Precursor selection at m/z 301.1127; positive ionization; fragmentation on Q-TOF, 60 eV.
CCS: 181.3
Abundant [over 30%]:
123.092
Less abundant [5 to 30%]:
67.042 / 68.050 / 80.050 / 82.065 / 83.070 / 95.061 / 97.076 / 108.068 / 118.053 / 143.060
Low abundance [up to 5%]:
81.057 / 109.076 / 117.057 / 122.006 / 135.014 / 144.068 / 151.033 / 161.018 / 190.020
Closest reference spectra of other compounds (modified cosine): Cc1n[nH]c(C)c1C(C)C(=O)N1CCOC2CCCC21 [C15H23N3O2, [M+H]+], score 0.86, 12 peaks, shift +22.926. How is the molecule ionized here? [M+H]+. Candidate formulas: C10H11F3N8 (-1.5 ppm), C15H16N4OS (+3.1 ppm), C13H26Cl2OS (-9.1 ppm); 42 CHNOPSFCl formulas within 10 ppm. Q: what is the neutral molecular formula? C15H16N4OS. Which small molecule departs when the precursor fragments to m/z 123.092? C8H6N2OS. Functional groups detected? amide, benzene ring, pyrazole. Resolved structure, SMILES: Cc1n[nH]c(C)c1C(C)C(=O)Nc1ccc2sncc2c1.
